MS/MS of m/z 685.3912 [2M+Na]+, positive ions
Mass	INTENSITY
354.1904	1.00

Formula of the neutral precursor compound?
C17H25N5O2
Q: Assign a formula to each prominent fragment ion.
354.1904 C17H25N5NaO2+
Unsaturation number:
8
MS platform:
Bruker timsTOF Pro 2
Which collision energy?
40 eV
CCS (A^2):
260.6
